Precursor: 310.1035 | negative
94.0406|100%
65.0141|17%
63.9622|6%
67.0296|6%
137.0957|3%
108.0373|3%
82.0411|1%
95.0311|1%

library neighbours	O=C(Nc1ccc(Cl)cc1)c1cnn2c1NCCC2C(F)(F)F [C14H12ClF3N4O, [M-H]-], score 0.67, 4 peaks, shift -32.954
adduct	[M-H]-
formula	C14H18FN3O2S
groups	sulfonamide; benzene ring; pyrazole; aryl fluoride
smiles	CC(C)Cn1nccc1NS(=O)(=O)Cc1cccc(F)c1
instrument	Bruker timsTOF Pro 2
collision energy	60 eV
ccs	167.4
